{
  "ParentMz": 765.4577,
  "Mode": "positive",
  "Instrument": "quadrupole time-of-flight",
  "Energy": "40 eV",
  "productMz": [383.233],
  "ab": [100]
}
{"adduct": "[2M+H]+", "neutral_mass": "382.2256", "formula": "C23H30N2O3", "smiles": "COc1ccc2cccc(CC(=O)N3CCC(C4CC(N)CCO4)CC3)c2c1"}
